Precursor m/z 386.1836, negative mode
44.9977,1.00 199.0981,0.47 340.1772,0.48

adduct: [M+HCOO]-
neutral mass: 341.1852
formula: C18H23N5O2
fragments: 340.1772 C18H22N5O2-
groups: alcohol; urea; benzene ring
smiles: O=C(NC1CCC(O)CC1)N1CCn2c(nnc2-c2ccccc2)C1
instrument: Orbitrap ID-X
collision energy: 20% (normalized)
